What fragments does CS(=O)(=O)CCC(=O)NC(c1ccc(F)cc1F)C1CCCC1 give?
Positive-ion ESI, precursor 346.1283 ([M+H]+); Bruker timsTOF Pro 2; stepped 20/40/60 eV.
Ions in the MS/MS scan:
-----
127.0358/100 "C7H5F2+"
195.0987/27 "C12H13F2+"
152.0384/8 "C4H10NO3S+"
135.0115/6 "C4H7O3S+"
153.0503/5 "C9H7F2+"
-----
CCS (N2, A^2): 181.4
